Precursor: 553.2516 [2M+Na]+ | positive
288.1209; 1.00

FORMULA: C14H19NO4
RDBE: 6
INSTRUMENT: Bruker timsTOF Pro 2
COLLISION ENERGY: 20 eV
CCS: 243.6
